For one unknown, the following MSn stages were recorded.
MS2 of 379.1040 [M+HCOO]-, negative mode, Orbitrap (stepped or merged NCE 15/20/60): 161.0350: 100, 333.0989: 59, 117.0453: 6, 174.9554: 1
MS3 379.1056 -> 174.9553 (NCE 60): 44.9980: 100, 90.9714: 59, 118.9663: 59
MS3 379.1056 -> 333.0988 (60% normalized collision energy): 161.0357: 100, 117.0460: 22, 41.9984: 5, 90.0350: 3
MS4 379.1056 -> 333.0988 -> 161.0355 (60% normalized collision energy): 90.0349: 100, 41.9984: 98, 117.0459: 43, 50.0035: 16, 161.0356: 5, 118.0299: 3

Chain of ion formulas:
C19H15N4O5- -(CH2O2)-> C18H13N4O3- -(C10H8N2O)-> C8H5N2O2-
FORMULA: C18H14N4O3
SMILES: c12cc(NC(=O)NC(C)c3ccc(C#N)cc3)ccc1C(=O)NC2=O
